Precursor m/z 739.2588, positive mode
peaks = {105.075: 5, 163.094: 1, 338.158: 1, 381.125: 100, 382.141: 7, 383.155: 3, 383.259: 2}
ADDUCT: [2M+Na]+
FORMULA: C19H22N2O3S
RDBE: 10
SMILES: Cc1ccc(CN(C)S(=O)(=O)c2ccc(N3CCCC3=O)cc2)cc1
NAME: N-methyl-N-[(4-methylphenyl)methyl]-4-(2-oxopyrrolidin-1-yl)benzene-1-sulfonamide
INSTRUMENT: Bruker timsTOF Pro 2
COLLISION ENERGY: 60 eV
CCS: 208.7
